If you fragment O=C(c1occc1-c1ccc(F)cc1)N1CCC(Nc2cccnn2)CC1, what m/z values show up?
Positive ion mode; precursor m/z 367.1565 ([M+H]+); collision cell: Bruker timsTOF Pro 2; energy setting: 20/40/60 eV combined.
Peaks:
-----
moz 189.0359; relInt 999; ann C11H6FO2+
moz 367.1573; relInt 666; ann C20H20FN4O2+
moz 133.0456; relInt 272; ann C9H6F+
moz 205.1092; relInt 167
moz 161.0404; relInt 79; ann C10H6FO+
moz 96.0567; relInt 50
moz 272.1090; relInt 47; ann C16H15FNO2+
-----
Ion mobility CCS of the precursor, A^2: 176.3
